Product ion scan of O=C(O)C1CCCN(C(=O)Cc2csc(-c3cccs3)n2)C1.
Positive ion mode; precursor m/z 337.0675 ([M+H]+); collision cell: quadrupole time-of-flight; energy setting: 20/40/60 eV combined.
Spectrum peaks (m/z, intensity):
337.069/100
179.994/78
84.081/26
130.087/22
112.076/20
207.989/18
70.995/13
110.006/10
181.990/8
225.999/5
152.983/4
319.058/3
209.985/2
